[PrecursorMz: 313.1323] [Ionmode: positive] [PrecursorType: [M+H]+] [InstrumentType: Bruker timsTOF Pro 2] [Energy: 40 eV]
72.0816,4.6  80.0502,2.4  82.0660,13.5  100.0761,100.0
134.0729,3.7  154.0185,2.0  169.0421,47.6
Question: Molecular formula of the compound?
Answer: C15H21ClN2O3
Question: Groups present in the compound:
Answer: amide, methoxy, secondary amine, benzene ring, morpholine, aryl chloride
Question: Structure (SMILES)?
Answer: COc1ccc(CCNC(=O)C2NCCOC2C)c(Cl)c1
